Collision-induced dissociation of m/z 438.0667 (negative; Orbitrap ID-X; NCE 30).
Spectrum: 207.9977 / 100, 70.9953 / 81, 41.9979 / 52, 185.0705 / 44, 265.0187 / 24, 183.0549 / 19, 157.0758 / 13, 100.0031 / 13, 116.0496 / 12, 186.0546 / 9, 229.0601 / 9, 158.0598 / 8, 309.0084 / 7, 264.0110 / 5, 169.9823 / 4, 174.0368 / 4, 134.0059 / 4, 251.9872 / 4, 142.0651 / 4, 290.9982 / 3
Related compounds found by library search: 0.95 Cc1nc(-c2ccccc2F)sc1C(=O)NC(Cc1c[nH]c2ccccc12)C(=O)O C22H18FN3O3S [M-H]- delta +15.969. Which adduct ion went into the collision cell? [M-H]-. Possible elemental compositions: C17H20F3NO5S2 (+1.1 ppm), C18H14ClN9OS (+2.1 ppm), C13H21Cl2F2N3O7 (+3.4 ppm), C22H18ClN3O3S (-4.0 ppm); 138 CHNOPSFCl formulas within 5 ppm. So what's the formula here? C22H18ClN3O3S. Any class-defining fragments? 41.9979 = cyanate. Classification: Organic acids and derivatives > Carboxylic acids and derivatives > Amino acids, peptides, and analogues. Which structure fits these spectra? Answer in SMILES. Cc1nc(-c2ccccc2Cl)sc1C(=O)NC(Cc1c[nH]c2ccccc12)C(=O)O.
